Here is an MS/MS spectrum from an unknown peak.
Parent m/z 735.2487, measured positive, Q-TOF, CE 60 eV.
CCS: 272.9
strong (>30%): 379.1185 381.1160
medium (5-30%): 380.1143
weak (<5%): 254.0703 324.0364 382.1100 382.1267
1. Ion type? [2M+Na]+
2. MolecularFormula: C20H21ClN2O2
3. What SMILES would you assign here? O=C(CCCNC(=O)c1ccc(Cl)cc1)Nc1ccc2c(c1)CCC2
4. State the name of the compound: 4-[(4-chlorophenyl)formamido]-N-(2,3-dihydro-1H-inden-5-yl)butanamide
